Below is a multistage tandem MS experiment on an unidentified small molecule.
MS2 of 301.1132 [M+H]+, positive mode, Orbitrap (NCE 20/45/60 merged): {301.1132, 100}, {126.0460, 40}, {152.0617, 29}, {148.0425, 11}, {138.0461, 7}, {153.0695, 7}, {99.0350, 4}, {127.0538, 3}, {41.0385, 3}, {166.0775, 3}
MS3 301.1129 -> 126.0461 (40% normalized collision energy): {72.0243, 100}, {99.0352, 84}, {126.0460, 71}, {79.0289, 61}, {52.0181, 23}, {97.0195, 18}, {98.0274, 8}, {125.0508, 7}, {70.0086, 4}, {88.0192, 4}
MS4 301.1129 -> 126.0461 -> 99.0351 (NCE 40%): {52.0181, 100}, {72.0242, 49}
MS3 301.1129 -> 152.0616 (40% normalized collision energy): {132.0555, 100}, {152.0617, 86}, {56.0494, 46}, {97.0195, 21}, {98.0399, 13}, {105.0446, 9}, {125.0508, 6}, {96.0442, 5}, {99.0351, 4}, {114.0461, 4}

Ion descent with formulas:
C12H18FN4O2S+ -(C7H13NO2S)-> C5H5FN3+ -(CHN)-> C4H4FN2+
C12H18FN4O2S+ -(C5H11NO2S)-> C7H7FN3+
State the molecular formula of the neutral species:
C12H17FN4O2S
Structure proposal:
CN(CC1CN(c2ncncc2F)C1)S(=O)(=O)C1CC1
